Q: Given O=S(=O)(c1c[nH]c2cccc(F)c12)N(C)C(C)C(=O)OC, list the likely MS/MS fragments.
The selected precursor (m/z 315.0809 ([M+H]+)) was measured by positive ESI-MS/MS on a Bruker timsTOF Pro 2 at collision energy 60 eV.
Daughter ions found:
75.024	5
95.030	21
102.034	6
107.030	27
122.041	16
123.025	13
134.041	35 [C8H5FN+]
149.053	2
150.036	100
